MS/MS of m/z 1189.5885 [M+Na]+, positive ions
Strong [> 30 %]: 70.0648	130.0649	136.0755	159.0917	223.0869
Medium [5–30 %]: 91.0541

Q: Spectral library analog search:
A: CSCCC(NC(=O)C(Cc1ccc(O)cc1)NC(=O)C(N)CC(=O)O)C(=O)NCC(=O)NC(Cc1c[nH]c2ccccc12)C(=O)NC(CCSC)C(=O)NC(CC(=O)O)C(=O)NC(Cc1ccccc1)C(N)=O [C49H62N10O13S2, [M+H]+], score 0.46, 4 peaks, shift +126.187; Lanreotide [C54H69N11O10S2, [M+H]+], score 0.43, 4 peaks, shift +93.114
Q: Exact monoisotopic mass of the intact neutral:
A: 1166.5985
Q: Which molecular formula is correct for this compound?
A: C56H78N16O12
Q: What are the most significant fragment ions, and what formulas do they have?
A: 159.0917 C10H11N2+, 136.0755 C8H10NO+, 130.0649 C9H8N+, 91.0541 C7H7+, 70.0648 C4H8N+
Q: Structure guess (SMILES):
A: CCNC(=O)C1CCCN1C(=O)C(CCCN=C(N)N)NC(=O)C(CC(C)C)NC(=O)C(C)NC(=O)C(Cc1ccc(O)cc1)NC(=O)C(CO)NC(=O)C(Cc1c[nH]c2ccccc12)NC(=O)C(Cc1cnc[nH]1)NC(=O)C1CCC(=O)N1
Q: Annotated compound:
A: Alarelin
Q: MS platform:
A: Orbitrap ID-X
Q: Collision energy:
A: NCE 60%
